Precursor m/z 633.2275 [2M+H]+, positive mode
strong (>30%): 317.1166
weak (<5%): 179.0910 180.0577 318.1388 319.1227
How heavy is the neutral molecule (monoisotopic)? 316.1091
Assigned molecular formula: C16H17ClN4O
Which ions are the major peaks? 317.1166 C16H18ClN4O+, 179.0910 C8H11N4O+
What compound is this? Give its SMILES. O=C(C1CCc2nncn2C1)N1CC(c2cccc(Cl)c2)C1
Putative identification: 3-(3-chlorophenyl)-1-{5H,6H,7H,8H-[1,2,4]triazolo[4,3-a]pyridine-6-carbonyl}azetidine
Which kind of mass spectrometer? Bruker timsTOF Pro 2
Energy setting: stepped 20/40/60 eV
CCS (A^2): 262.2
